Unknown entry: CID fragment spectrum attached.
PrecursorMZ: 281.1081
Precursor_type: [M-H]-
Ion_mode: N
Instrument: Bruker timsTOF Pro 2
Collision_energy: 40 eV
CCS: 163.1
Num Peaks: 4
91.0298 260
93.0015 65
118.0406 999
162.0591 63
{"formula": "C12H18N4O2S", "groups": "sulfonamide, pyridine", "smiles": "CCS(=O)(=O)NC(c1nnc2ccccn12)C(C)C"}
